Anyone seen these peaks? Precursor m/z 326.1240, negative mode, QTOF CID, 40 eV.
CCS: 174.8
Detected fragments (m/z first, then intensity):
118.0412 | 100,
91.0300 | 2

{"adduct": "[M-H]-", "neutral_mass": "327.1307", "precursor_ion": "C14H15F3N5O-", "formula": "C14H16F3N5O", "smiles": "O=C(NC1CCN(CC(F)(F)F)CC1)c1cnn2ccncc12"}
